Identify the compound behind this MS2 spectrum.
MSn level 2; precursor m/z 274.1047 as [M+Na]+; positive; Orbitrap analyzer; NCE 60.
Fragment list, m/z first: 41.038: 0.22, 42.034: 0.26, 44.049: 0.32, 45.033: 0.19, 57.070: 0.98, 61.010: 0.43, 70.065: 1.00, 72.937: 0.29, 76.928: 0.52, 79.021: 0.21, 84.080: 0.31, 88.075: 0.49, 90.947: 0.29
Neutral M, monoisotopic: 251.1158
What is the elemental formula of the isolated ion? C13H17NNaO4+
MS2 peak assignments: 88.075 C4H10NO+; 84.080 C5H10N+; 70.065 C4H8N+; 57.070 C4H9+; 44.049 C2H6N+
Propose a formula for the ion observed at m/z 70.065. C4H8N+
To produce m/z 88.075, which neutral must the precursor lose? C9H7NaO3
Which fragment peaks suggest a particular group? 84.080 = tetrahydropyridinium (piperidine type); 57.070 = butyl cation
Molecular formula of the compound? C13H17NO4
Compute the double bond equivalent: 6
Which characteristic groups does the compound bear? carboxylic acid, amide, piperidine, furan
In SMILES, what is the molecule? Cc1cc(C)c(C(=O)N2CCCCC2C(=O)O)o1
